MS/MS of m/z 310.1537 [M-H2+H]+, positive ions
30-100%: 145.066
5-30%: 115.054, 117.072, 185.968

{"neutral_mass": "311.1634", "candidate_formulas": "C18H21N3O2 (-4.2 ppm), C10H23ClFN7O (-5.1 ppm), C15H22FN3O3 (-7.9 ppm), C13H21N5O4 (+8.7 ppm), C11H23F2N5OS (+9.4 ppm); 23 CHNOPSFCl formulas within 10 ppm", "formula": "C18H21N3O2", "fragments": "145.066 C10H9O+, 117.072 C9H9+, 115.054 C9H7+", "smiles": "c1cccc2c1C=C(CN1CC(OC)CC1c1ncc[nH]1)CO2", "instrument": "Bruker timsTOF Pro 2", "collision_energy": "40 eV", "ccs": "167.5"}
